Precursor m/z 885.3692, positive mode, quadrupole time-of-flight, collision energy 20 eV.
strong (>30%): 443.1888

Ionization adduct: [2M+H]+
Which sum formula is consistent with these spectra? C26H23FN4O2
